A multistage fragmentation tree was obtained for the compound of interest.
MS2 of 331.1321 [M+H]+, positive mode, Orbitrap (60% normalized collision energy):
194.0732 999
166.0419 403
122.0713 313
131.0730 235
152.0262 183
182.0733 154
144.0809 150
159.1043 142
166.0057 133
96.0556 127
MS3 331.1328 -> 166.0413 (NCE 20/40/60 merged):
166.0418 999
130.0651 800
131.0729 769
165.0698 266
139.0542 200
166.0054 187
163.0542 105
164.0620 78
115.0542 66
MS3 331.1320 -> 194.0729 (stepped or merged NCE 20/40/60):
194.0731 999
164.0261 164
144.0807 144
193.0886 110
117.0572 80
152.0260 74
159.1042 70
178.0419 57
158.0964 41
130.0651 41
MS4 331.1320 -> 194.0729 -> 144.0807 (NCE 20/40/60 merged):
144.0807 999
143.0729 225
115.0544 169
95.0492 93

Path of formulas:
C17H20ClN4O+ -(C8H11N3O)-> C9H9ClN+
C17H20ClN4O+ -(C6H7N3O)-> C11H13ClN+ -(CH3Cl)-> C10H10N+
Write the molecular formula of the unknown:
C17H19ClN4O
Structure, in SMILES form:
CC1(C)CN(C(=O)C2CCc3nncn3C2)c2cccc(Cl)c21
